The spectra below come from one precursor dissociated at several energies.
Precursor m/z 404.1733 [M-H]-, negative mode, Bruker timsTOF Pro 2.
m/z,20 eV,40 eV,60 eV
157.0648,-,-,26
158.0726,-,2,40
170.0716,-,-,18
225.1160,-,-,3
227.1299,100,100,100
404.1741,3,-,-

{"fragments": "227.1299 C13H15N4-, 170.0716 C10H8N3-, 158.0726 C9H8N3-", "formula": "C22H23N5O3", "smiles": "O=C(NCc1ccc2c(c1)OCO2)N1CCCC(c2n[nH]c(-c3ccccc3)n2)C1"}
